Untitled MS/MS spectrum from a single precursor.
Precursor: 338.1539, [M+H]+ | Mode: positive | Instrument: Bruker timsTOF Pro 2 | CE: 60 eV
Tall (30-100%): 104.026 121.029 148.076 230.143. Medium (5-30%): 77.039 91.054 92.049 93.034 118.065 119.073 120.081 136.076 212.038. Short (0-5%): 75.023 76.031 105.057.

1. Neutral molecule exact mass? 337.1460
2. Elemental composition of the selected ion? C16H24N3O3S+
3. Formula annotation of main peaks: 230.143 C14H18N2O+, 212.038 C9H10NO3S+, 148.076 C9H10NO+, 120.081 C8H10N+, 119.073 C8H9N+, 93.034 C6H5O+, 92.049 C6H6N+, 77.039 C6H5+
4. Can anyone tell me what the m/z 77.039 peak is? C6H5+
5. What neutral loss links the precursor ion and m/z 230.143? C2H6NO2S
6. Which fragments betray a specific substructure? 77.039 = phenyl
7. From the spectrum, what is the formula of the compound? C16H23N3O3S
8. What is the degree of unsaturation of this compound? 7
9. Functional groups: amide, tertiary amine, sulfonamide, benzene ring, pyrrolidine
10. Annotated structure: CCNS(=O)(=O)c1ccc(C(=O)N2CC3CN(C)CC3C2)cc1
